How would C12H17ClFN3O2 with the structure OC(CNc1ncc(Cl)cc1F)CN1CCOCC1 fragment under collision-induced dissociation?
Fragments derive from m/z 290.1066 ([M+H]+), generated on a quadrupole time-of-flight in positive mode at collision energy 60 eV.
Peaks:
70.066/10 = C4H8N+|76.019/7 = C5H2N+|96.025/10 = C5H3FN+|97.032/5 = C5H4FN+|100.076/51 = C5H10NO+|109.980/14 = C5HClN+|111.996/21|123.036/7 = C6H4FN2+|124.044/5 = C6H5FN2+|129.986/65 = C5H2ClFN+|132.001/7 = C5H4ClFN+|139.007/14|159.013/100 = C6H5ClFN2+
